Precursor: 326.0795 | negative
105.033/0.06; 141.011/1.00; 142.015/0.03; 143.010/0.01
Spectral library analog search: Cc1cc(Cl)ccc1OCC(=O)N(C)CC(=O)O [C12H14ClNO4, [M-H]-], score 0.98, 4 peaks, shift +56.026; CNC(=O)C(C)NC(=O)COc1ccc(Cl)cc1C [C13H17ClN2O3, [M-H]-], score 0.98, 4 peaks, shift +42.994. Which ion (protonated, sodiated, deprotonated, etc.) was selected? [M-H]-. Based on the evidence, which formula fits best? C15H18ClNO5. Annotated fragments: 141.011 C7H6ClO-; 105.033 C7H5O-. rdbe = 7. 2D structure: Cc1ccc(Cl)c(OC(C)C(=O)N2CCOC(C(=O)O)C2)c1. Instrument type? Bruker timsTOF Pro 2. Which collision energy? 60 eV. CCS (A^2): 172.2.
